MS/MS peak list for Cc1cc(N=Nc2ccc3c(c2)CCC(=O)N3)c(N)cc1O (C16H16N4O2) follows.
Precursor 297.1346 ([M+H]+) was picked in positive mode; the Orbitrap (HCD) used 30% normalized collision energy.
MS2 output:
122.060/56; 137.071/35; 146.060/55; 161.071/100; 162.079/70; 164.071/54; 174.066/58; 297.135/61
